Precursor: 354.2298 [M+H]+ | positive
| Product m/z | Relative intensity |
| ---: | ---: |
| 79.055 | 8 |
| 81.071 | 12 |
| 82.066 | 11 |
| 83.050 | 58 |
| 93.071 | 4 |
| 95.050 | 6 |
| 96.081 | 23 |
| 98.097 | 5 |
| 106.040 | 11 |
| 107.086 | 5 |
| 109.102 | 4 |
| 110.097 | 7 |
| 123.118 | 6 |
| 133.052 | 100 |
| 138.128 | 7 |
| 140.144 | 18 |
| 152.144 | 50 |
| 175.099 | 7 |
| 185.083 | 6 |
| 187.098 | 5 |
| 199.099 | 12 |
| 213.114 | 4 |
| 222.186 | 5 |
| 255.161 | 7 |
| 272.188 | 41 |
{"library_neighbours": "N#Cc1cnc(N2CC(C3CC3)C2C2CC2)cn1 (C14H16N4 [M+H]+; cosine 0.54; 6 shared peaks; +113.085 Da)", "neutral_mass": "353.2216", "formula": "C20H27N5O", "precursor_ion": "C20H28N5O+", "smiles": "CC(C)C1N(c2cnc(C#N)cn2)CC12CCN(C(=O)C1CC1C)CC2", "instrument": "Bruker timsTOF Pro 2", "collision_energy": "40 eV", "ccs": "199.5"}
